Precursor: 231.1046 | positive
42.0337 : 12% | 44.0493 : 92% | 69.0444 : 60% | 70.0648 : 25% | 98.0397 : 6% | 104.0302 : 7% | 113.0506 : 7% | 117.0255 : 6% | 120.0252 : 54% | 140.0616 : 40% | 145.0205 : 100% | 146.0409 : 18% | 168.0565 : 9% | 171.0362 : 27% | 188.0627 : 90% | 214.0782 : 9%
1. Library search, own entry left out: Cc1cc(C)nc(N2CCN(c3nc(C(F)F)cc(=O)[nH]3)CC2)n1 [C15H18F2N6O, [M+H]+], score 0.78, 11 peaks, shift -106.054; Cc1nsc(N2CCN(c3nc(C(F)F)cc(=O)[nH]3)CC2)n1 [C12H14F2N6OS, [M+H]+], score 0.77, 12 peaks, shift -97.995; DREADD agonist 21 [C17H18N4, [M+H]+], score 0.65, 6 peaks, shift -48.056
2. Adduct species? [M+H]+
3. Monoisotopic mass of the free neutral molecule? 230.0979
4. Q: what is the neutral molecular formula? C9H12F2N4O
5. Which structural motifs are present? secondary amine, piperazine, pyrimidine
6. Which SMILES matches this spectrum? c1(=O)cc(C(F)F)[nH]c(N2CCNCC2)n1
7. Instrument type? Orbitrap ID-X
8. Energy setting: NCE 60%
